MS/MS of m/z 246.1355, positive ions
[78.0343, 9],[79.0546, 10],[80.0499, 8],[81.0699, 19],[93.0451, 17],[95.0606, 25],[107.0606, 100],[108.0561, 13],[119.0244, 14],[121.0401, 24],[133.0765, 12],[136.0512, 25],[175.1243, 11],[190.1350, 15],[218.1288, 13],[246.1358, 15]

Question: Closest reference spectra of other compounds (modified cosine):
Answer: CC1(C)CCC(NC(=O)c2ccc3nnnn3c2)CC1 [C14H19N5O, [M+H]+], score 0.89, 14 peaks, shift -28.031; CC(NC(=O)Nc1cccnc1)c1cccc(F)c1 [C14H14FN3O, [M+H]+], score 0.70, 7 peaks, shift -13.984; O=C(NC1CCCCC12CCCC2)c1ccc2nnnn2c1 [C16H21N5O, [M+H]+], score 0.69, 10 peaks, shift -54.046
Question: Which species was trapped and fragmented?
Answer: [M+H]+
Question: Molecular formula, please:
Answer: C12H15N5O
Question: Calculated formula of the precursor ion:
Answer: C12H16N5O+
Question: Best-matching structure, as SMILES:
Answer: C(=O)(NC1CCCCC1)c1ccc2nnnn2c1
Question: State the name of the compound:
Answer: N-cyclohexyl-[1,2,3,4]tetrazolo[1,5-a]pyridine-6-carboxamide
Question: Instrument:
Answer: Bruker timsTOF Pro 2
Question: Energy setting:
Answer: 20/40/60 eV combined
Question: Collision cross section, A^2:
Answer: 255.2
